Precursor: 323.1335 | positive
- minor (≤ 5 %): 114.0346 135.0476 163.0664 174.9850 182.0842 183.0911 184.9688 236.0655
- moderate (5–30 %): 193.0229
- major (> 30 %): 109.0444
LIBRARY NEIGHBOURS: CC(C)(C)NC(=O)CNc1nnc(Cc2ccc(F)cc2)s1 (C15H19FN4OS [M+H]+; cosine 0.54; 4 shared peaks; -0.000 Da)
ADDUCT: [M+H]+
NEUTRAL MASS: 322.1264
FORMULA: C15H19FN4OS
PRECURSOR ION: C15H20FN4OS+
FRAGMENTS: 236.0655 C11H11FN3S+; 193.0229 C9H6FN2S+; 109.0444 C7H6F+
GROUPS: amide; benzene ring; aryl fluoride
SMILES: CC(C)NC(=O)CN(C)c1nnc(Cc2ccc(F)cc2)s1
INSTRUMENT: Orbitrap ID-X
COLLISION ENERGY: 60% (normalized)
